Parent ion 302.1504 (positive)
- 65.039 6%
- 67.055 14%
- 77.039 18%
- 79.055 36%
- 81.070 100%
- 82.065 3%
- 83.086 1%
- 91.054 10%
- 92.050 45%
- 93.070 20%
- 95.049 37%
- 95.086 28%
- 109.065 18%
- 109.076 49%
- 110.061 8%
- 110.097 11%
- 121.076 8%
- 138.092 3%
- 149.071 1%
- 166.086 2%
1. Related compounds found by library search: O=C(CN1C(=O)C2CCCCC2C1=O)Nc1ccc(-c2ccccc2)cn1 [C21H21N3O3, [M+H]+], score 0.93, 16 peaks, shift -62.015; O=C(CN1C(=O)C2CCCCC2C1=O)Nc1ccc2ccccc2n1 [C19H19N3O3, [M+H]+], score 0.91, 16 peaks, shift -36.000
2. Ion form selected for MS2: [M+H]+
3. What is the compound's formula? C16H19N3O3
4. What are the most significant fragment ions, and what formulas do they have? 109.076 C6H9N2+, 92.050 C6H6N+, 81.070 C6H9+
5. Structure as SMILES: Cc1ccc(NC(=O)CN2C(=O)C3CCCCC3C2=O)nc1
6. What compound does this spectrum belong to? 2-(1,3-dioxo-octahydro-1H-isoindol-2-yl)-N-(5-methylpyridin-2-yl)acetamide
7. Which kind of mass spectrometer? Bruker timsTOF Pro 2
8. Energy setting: 60 eV
9. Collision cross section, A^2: 172.6
